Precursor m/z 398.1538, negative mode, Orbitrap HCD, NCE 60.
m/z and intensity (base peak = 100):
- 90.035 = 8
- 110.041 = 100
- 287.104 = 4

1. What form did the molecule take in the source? [M-H]-
2. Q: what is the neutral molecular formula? C22H18FN7
3. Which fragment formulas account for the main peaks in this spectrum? 287.104 C16H11N6-; 110.041 C6H5FN-; 90.035 C6H4N-
4. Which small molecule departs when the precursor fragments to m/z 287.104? C6H6FN
5. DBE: 17
6. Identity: vactosertib
7. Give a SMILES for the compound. Cc1cccc(-c2[nH]c(CNc3ccccc3F)nc2-c2ccc3ncnn3c2)n1
